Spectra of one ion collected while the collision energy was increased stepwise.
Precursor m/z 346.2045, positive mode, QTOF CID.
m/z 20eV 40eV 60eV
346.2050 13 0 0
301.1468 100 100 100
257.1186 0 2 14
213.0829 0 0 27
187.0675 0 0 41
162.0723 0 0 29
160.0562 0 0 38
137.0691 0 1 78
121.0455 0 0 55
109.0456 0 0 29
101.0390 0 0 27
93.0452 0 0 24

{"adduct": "[M+H]+", "fragments": "301.1468 C16H18FN4O+, 257.1186 C14H14FN4+, 162.0723 C10H9FN+, 121.0455 C8H6F+, 109.0456 C7H6F+, 101.0390 C8H5+, 93.0452 C5H5N2+", "formula": "C18H24FN5O", "smiles": "CN(C)C(CNc1cc(N2CCOCC2)ncn1)c1ccc(F)cc1", "name": "N-[2-(dimethylamino)-2-(4-fluorophenyl)ethyl]-6-(morpholin-4-yl)pyrimidin-4-amine"}
